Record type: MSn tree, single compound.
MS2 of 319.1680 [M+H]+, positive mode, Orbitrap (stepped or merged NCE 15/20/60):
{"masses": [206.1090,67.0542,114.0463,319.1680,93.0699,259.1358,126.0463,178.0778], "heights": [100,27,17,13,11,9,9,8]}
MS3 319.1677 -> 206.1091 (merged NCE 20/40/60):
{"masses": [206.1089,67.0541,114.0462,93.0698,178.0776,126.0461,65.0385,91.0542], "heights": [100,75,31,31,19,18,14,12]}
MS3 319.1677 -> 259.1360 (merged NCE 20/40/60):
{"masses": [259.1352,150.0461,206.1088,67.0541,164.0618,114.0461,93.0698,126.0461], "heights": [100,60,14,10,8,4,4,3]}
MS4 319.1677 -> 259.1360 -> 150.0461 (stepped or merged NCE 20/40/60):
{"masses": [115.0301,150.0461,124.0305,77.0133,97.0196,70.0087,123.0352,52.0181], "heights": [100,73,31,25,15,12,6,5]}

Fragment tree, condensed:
C15H20FN6O+ -(C4H7N3O)-> C11H13FN3+
C15H20FN6O+ -(CH4N2O)-> C14H16FN4+ -(C7H11N)-> C7H5FN3+
Determine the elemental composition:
C15H19FN6O
Q: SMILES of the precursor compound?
COCc1cn(C2CC3CCC(C2)N3c2ncc(F)cn2)nn1
